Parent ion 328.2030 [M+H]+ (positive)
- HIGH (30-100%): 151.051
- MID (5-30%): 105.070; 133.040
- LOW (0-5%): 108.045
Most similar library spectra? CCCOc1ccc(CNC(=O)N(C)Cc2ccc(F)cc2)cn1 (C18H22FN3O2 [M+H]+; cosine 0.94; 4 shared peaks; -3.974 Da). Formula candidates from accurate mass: C17H30NO3P (-1.9 ppm), C19H25N3O2 (+3.2 ppm), C15H31ClFNO3 (-5.9 ppm), C12H30FN5S2 (+9.3 ppm); 27 CHNOPSFCl formulas within 10 ppm. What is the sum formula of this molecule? C19H25N3O2. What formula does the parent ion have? C19H26N3O2+. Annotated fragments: 151.051 C7H7N2O2+; 133.040 C7H5N2O+; 108.045 C6H6NO+; 105.070 C8H9+. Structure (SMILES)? CCCOc1ccc(CNC(=O)N(C)Cc2ccccc2C)cn1. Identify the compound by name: 1-methyl-1-[(2-methylphenyl)methyl]-3-[(6-propoxypyridin-3-yl)methyl]urea. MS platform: Bruker timsTOF Pro 2. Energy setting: 40 eV. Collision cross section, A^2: 184.3.
